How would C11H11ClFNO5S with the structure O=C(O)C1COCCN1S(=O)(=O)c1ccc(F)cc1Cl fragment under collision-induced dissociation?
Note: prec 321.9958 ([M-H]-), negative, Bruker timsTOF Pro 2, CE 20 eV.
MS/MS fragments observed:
+ (up to 5%):
278.008
++ (5 to 30%):
321.994, 233.981, 208.948, 144.986, 128.991, 128.035
+++ (over 30%):
192.953
Collision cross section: 162.5
